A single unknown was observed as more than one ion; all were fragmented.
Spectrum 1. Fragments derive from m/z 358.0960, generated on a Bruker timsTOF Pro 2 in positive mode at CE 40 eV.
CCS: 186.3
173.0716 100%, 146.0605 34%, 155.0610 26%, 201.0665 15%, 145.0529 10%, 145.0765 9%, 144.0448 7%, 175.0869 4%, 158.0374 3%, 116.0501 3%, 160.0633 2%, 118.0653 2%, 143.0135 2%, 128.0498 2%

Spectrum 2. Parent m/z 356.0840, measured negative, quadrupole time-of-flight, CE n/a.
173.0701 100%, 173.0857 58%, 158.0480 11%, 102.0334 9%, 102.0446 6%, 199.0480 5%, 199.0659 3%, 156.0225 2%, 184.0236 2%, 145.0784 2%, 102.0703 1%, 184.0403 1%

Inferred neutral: 357.0887 from 358.0960 as [M+H]+, 357.0913 from 356.0840 as [M-H]-
{"formula": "C18H16ClN3O3", "fragments": "from the [M+H]+ precursor, 201.0665 C11H9N2O2+; 173.0716 C10H9N2O+; 155.0610 C10H7N2+; 146.0605 C9H8NO+; 145.0765 C9H9N2+", "name": "N-(4-chloro-3-methoxyphenyl)-2-(3-methyl-4-oxo-3,4-dihydrophthalazin-1-yl)acetamide", "smiles": "COc1cc(NC(=O)Cc2nn(C)c(=O)c3ccccc23)ccc1Cl"}
